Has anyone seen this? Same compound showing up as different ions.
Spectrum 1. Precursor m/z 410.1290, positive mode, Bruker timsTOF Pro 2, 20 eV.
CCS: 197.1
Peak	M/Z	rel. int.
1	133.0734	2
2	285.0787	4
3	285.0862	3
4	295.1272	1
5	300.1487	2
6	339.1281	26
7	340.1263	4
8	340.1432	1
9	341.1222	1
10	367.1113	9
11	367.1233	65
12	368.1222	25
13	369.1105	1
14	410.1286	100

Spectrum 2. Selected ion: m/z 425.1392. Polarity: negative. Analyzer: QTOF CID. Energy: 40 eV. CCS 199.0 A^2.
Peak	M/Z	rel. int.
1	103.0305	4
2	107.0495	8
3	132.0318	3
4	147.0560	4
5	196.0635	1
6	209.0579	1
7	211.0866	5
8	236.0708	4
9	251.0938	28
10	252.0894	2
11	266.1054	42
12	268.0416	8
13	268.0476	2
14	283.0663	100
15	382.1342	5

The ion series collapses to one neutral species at 426.1483 from 410.1290 as [M+H-NH3]+; 426.1465 from 425.1392 as [M-H]-.
formula	C20H22N6O3S
fragments	from the [M-H]- precursor, 382.1342 C19H20N5O2S-, 283.0663 C14H11N4OS-, 251.0938 C14H11N4O-, 107.0495 C7H7O-
smiles	COc1ccc(-n2c(SC(C(=O)NC(N)=O)C(C)C)nnc2-c2ccncc2)cc1
